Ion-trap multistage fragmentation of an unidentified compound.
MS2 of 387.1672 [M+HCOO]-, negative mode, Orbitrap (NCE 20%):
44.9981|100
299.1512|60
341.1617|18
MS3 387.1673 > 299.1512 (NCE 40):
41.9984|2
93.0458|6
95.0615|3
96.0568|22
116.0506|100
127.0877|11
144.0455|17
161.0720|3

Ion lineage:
C19H23N4O5- -(C3H4O3)-> C16H19N4O2-
Question: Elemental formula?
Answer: C18H22N4O3
Question: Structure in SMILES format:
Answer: C(NC(=O)C1Cc2ccccc2N1C(C)=O)c1cnn(CCOC)c1
